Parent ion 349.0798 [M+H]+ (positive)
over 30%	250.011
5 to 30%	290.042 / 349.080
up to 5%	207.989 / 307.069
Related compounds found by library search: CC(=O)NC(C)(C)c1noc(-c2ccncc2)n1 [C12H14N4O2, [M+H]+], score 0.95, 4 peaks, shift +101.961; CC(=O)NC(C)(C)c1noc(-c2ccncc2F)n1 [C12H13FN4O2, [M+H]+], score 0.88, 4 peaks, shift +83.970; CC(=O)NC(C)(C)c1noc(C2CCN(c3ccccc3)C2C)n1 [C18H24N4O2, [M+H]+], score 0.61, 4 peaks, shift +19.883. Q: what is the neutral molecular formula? C15H16N4O2S2. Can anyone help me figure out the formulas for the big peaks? 290.042 C13H12N3OS2+; 250.011 C10H8N3OS2+. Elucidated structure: O=C(C)NC(C)(C)c1noc(-c2sc(-c3ccsc3)nc2C)n1. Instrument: Bruker timsTOF Pro 2. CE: 20 eV. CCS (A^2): 187.3.
